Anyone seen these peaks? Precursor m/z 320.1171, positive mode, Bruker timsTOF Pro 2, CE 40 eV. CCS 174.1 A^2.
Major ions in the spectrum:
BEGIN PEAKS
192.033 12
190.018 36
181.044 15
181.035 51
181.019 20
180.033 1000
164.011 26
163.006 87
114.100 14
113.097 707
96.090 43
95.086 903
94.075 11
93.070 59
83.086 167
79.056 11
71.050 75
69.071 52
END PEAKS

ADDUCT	[M+H]+
PRECURSOR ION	C16H19ClN3O2+
FORMULA	C16H18ClN3O2
GROUPS	amide; pyridine; aryl chloride
SMILES	c1(NC(=O)C2(CC)CCOCC2)ccc2cc(Cl)cnc2n1
